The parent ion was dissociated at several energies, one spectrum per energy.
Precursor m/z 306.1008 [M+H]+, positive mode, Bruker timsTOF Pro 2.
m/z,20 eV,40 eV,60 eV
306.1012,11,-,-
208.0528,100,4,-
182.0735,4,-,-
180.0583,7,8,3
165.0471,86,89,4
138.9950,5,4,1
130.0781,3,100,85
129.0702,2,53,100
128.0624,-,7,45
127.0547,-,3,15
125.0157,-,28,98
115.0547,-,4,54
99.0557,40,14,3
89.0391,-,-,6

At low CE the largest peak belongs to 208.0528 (C11H11ClNO+); by high CE, 129.0702 (C10H9+) is largest.
- Fragment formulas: 208.0528 C11H11ClNO+, 165.0471 C10H10Cl+, 130.0781 C10H10+, 129.0702 C10H9+, 128.0624 C10H8+, 127.0547 C10H7+, 125.0157 C7H6Cl+, 115.0547 C9H7+
- Neutral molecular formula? C15H16ClN3O2
- Structure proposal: O=C(NCc1ccon1)N1CCCC1c1cccc(Cl)c1
- Which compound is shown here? 2-(3-chlorophenyl)-N-[(1,2-oxazol-3-yl)methyl]pyrrolidine-1-carboxamide
